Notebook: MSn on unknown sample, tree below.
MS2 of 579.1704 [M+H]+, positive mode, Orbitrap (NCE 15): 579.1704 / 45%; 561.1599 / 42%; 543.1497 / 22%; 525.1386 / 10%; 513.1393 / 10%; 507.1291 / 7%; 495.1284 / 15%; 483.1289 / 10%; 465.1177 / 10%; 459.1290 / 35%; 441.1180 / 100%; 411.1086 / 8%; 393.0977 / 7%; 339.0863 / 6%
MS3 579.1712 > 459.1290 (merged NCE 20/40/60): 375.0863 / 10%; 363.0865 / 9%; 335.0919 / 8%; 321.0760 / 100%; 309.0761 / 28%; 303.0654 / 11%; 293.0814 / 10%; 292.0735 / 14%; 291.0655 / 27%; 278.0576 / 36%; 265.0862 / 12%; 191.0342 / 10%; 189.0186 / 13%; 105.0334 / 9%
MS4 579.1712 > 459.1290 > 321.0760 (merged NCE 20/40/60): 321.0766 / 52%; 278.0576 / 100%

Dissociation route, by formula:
C27H31O14+ -(C4H8O4)-> C23H23O10+ -(C4H10O5)-> C19H13O5+
Question: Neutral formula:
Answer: C27H30O14
Question: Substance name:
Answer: chrisin-6,8-C-glycoside
Question: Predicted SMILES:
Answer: O=c1cc(-c2ccccc2)oc2c(C3OC(CO)C(O)C(O)C3O)c(O)c(C3OC(CO)C(O)C(O)C3O)c(O)c12
Question: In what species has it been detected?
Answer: Passiflora quadrangularis, Lychnophora ericoides
